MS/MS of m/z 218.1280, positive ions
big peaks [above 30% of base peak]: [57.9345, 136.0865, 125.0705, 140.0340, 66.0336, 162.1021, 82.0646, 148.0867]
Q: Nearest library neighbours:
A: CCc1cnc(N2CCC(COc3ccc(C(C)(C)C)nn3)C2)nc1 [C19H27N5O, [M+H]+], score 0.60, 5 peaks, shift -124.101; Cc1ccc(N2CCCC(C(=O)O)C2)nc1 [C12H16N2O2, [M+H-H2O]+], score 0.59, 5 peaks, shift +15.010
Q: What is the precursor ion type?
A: [M+H-H2O]+
Q: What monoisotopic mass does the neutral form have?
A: 235.1321
Q: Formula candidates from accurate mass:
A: C7H18ClN7 (+0.3 ppm), C12H17N3O2 (-3.4 ppm)
Q: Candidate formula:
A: C12H17N3O2
Q: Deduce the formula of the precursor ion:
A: C12H16N3O+
Q: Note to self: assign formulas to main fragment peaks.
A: 162.1021 C9H12N3+, 148.0867 C8H10N3+, 136.0865 C7H10N3+, 82.0646 C5H8N+, 66.0336 C4H4N+
Q: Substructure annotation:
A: carboxylic acid, piperidine, pyrimidine
Q: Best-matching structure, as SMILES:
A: Cc1cc(C)nc(N2CCC(C(=O)O)CC2)n1
Q: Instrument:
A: Orbitrap ID-X
Q: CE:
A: 60% (normalized)
